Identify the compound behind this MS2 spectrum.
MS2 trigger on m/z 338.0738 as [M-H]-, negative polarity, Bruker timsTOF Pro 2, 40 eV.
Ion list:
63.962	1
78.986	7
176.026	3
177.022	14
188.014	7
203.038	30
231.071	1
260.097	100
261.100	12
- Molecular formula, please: C15H18ClN3O2S
- Connectivity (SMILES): c12ccc(Cl)cc1c(NC1CCN(S(C)(=O)=O)CC1)ccn2
